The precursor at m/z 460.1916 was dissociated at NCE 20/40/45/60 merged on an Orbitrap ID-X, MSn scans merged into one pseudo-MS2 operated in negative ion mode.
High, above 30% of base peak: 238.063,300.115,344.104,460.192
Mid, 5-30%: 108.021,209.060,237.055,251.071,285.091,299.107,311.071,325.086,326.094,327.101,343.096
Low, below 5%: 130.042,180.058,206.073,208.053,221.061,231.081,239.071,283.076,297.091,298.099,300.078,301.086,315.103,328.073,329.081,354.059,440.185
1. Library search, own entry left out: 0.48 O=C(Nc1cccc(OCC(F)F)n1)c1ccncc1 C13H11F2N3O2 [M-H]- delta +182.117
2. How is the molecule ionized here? [M-H]-
3. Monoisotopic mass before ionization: 461.2002
4. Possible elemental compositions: C20H32FN3O6S (-1.5 ppm), C20H38ClF2NO2S2 (-2.6 ppm), C28H28FNO4 (-2.9 ppm), C20H29F2N3O7 (+3.3 ppm), C17H34Cl2FN5O4 (+3.7 ppm); 86 CHNOPSFCl formulas within 5 ppm
5. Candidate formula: C28H28FNO4
6. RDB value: 15
7. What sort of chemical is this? Flavonoids / Hydroxyflavonoids
8. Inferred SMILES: CC1=C(c2cccc(O)c2)C(c2ccc(OCCN3CC(CF)C3)cc2)Oc2ccc(O)cc21
